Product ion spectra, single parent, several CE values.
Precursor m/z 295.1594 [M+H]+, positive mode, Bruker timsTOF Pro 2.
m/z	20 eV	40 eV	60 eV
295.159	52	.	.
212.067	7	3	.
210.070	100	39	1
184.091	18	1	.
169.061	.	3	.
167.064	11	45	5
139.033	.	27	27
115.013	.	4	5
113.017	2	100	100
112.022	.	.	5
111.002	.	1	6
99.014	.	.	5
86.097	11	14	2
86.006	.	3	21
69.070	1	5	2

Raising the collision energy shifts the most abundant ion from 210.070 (C9H12N3OS+) to 113.017 (C4H5N2S+).
fragments: 210.070 C9H12N3OS+, 184.091 C8H14N3S+, 167.064 C8H11N2S+, 139.033 C6H7N2S+, 113.017 C4H5N2S+, 86.097 C5H12N+, 86.006 C3H4NS+
formula: C14H22N4OS
smiles: CC1(C)CC1NC(=O)NC1CCN(c2nccs2)CC1
name: 3-[(1S)-2,2-dimethylcyclopropyl]-1-[1-(1,3-thiazol-2-yl)piperidin-4-yl]urea
